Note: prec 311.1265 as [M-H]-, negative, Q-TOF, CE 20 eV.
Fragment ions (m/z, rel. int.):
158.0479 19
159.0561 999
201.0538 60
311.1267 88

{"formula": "C15H16N6O2", "smiles": "CCn1cnnc1CNC(=O)Nc1cc(-c2ccccc2)on1"}
